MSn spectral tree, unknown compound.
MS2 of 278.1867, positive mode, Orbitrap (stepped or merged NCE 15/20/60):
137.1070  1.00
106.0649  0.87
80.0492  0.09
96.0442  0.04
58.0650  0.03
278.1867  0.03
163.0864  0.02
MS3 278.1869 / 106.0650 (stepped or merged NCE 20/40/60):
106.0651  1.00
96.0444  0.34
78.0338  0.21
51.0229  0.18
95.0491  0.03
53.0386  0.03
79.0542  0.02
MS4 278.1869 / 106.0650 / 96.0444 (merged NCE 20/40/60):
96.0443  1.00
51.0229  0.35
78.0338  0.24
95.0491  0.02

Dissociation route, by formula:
C15H24N3O2+, minus C8H16N2O2 gives C7H8N+
- Precursor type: [M+H]+
- Formula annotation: C15H23N3O2
- Which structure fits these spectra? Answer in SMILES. C1CC(CNC(=O)N(C)C(C)c2ccccn2)CCO1
